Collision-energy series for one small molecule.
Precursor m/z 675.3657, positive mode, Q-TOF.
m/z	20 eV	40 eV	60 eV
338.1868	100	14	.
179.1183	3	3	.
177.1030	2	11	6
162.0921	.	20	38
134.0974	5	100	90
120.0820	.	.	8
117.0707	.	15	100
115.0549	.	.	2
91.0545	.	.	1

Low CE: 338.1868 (C20H24N3O2+) most intense. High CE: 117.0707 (C9H9+) most intense.
{"adduct": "[2M+H]+", "fragments": "338.1868 C20H24N3O2+, 177.1030 C10H13N2O+, 162.0921 C10H12NO+, 134.0974 C9H12N+, 117.0707 C9H9+", "formula": "C20H23N3O2", "smiles": "CC(=O)Nc1cccc(C(C)NC(=O)NC2Cc3ccccc3C2)c1"}
